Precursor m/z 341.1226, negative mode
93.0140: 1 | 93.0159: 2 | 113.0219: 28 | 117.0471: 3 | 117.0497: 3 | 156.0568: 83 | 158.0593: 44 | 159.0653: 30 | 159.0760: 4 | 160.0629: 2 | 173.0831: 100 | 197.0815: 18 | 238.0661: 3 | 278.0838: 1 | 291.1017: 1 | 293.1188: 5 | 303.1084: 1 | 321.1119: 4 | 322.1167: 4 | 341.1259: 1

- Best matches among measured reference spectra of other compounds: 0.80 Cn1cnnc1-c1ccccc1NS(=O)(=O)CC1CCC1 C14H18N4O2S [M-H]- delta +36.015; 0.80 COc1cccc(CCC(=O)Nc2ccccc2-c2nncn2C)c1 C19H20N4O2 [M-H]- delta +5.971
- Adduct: [M-H]-
- Formulas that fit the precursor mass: C18H16F2N4O (+1.9 ppm), C11H24FN4O3PS (+2.3 ppm), C13H25ClFN2O3P (+6.8 ppm), C13H19FN6O2S (+7.2 ppm), C11H21F2N4O4P (+8.9 ppm); 70 CHNOPSFCl formulas within 10 ppm
- Empirical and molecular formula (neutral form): C18H16F2N4O
- Deduced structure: Cn1cnnc1-c1ccccc1NC(=O)CCc1cc(F)ccc1F
- Compound: 3-(2,5-difluorophenyl)-N-[2-(4-methyl-4H-1,2,4-triazol-3-yl)phenyl]propanamide
- Instrument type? Bruker timsTOF Pro 2
- Collision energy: 40 eV
- Collision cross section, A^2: 178.6
